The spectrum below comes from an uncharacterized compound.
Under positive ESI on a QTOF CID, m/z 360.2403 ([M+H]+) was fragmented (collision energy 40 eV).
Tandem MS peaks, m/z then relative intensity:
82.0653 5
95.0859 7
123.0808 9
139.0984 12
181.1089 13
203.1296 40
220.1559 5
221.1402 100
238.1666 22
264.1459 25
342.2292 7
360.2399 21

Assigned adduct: [M+H]+. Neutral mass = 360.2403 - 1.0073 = 359.2330 Da.
Note: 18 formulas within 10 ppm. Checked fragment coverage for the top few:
C17H34N3O3P -2.1 ppm, 100%
C19H29N5O2 +2.5 ppm, 100%
C18H33NO6 +6.2 ppm, 100%
Explained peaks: C19H29N5O2 ties C18H33NO6. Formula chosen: C19H29N5O2 (+2.5 ppm, RDBE 8).
Consistent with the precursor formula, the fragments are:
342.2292 C19H28N5O+, loss of water (H2O)
264.1459 C12H18N5O2+, loss of C7H12
238.1666 C11H20N5O+, loss of C8H10O
221.1402 C11H17N4O+, loss of C8H13NO
203.1296 C11H15N4+, loss of C8H15NO2
181.1089 C8H13N4O+, loss of C11H17NO
139.0984 C6H11N4+, loss of C13H19NO2
123.0808 C8H11O+, loss of C11H19N5O
95.0859 C7H11+, loss of C12H19N5O2
Fragment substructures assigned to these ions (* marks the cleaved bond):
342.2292 *C1CC(CNC(=O)CC2=CCCCC2)N(c2cc(N(C)C)ncn2)C1
264.1459 *C(=O)NCC1CC(O)CN1c1cc(N(C)C)ncn1
238.1666 *NCC1CC(O)CN1c1cc(N(C)C)ncn1
221.1402 *CC1CC(O)CN1c1cc(N(C)C)ncn1
Correct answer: CN(C)c1cc(N2CC(O)CC2CNC(=O)CC2=CCCCC2)ncn1 with formula C19H29N5O2
